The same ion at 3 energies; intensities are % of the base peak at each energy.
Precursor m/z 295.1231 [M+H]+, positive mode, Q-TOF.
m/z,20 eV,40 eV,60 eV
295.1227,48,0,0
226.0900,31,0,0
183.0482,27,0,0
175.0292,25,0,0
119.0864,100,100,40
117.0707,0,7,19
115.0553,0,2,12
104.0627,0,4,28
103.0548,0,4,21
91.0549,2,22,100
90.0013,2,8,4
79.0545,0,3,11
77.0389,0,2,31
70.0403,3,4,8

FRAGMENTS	226.0900 C11H16NO2S+; 183.0482 C9H11O2S+; 119.0864 C9H11+; 117.0707 C9H9+; 104.0627 C8H8+; 103.0548 C8H7+; 77.0389 C6H5+
FORMULA	C13H18N4O2S
SMILES	Cc1cc(C)c(S(=O)(=O)NCCn2cncn2)c(C)c1
NAME	2,4,6-trimethyl-N-[2-(1H-1,2,4-triazol-1-yl)ethyl]benzene-1-sulfonamide
